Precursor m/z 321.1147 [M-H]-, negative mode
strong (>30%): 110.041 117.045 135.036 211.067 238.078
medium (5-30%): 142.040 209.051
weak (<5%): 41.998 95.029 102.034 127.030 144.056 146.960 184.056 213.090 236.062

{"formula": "C18H15FN4O", "smiles": "O=C(NC1CC1)c1nc(Nc2ccc(F)cc2)c2ccccc2n1", "instrument": "Orbitrap ID-X", "collision_energy": "NCE 60%"}
